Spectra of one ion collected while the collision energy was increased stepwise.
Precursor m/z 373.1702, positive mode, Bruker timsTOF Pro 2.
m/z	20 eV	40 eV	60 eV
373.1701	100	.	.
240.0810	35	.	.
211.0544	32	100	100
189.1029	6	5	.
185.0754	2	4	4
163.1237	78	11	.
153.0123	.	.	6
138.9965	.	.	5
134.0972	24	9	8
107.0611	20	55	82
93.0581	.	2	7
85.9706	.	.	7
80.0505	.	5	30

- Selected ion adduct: [M+H]+
- Identify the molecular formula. C19H24N4O2S
- Best-matching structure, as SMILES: CC1(C)CN(C(=O)Nc2ncc(C3CCOCC3)s2)C1c1ccncc1
- Name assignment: 3,3-dimethyl-N-[5-(oxan-4-yl)-1,3-thiazol-2-yl]-2-(pyridin-4-yl)azetidine-1-carboxamide
